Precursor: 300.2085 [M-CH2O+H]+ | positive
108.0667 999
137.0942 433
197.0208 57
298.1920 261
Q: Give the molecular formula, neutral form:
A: C19H27N3O2
Q: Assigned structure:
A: CCc1ccc(C2CC(C)CCN2c2cc(C)nc(COC)n2)o1
Q: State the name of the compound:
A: 4-[2-(5-ethylfuran-2-yl)-4-methylpiperidin-1-yl]-2-(methoxymethyl)-6-methylpyrimidine
Q: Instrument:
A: Bruker timsTOF Pro 2
Q: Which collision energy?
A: 40 eV
Q: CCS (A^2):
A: 176.4
